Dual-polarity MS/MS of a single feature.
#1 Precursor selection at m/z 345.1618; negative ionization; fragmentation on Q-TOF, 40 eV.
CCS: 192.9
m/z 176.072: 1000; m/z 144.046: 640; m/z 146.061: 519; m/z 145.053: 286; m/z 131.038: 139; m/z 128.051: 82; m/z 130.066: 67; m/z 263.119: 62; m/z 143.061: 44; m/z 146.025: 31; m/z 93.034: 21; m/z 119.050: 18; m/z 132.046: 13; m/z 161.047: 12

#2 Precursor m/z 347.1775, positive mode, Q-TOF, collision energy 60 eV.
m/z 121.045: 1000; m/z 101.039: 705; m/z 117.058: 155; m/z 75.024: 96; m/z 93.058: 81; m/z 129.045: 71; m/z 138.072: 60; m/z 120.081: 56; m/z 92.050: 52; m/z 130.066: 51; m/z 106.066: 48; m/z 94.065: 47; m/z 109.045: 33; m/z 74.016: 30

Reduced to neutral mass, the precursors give 346.1691 from 345.1618 as [M-H]-, 346.1702 from 347.1775 as [M+H]+.
1. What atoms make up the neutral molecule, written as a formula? C19H23FN2O3
2. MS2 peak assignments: from the [M+H]+ precursor, 138.072 C8H9FN+; 121.045 C8H6F+; 117.058 C8H7N+; 101.039 C8H5+; 93.058 C6H7N+
3. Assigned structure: COC(C)(C(=O)NCC(CO)Cc1cccnc1)c1ccccc1F
